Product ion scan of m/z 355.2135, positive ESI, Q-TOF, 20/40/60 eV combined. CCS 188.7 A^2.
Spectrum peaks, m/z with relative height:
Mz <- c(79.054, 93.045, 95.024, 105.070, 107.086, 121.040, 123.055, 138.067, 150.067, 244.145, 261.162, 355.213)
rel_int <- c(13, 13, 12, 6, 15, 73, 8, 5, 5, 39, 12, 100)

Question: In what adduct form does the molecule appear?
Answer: [M+H]+
Question: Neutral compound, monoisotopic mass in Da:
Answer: 354.2056
Question: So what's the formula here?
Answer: C20H26N4O2
Question: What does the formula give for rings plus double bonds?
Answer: 10
Question: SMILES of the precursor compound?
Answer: C=Cn1nccc1C(=O)N1CCC2CCC(NC(=O)C34CC(C3)C4)C1C2
Question: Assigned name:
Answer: N-[2-(1-ethenyl-1H-pyrazole-5-carbonyl)-2-azabicyclo[3.3.1]nonan-8-yl]bicyclo[1.1.1]pentane-1-carboxamide
